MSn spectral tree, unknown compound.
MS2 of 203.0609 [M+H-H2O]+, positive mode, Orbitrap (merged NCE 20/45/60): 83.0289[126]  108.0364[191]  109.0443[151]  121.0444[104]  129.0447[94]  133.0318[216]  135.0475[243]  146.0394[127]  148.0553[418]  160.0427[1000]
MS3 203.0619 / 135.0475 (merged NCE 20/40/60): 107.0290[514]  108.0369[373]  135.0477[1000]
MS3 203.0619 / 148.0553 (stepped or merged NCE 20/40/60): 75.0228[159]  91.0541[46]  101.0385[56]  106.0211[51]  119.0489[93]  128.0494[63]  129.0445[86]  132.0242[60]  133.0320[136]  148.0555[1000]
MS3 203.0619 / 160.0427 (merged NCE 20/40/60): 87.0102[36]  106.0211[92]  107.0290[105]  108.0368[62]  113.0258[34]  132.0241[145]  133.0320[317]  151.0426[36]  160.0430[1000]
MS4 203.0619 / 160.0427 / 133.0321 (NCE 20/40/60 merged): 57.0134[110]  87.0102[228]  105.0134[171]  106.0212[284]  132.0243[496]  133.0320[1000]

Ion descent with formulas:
C11H8FN2O+, minus C2HNO gives C9H7FN+
C11H8FN2O+, minus C2H3O gives C9H5FN2+, minus CHN gives C8H4FN+
Formula	C11H9FN2O2
Smiles	Cc1cc(F)ccc1-n1ccc(C(=O)O)n1
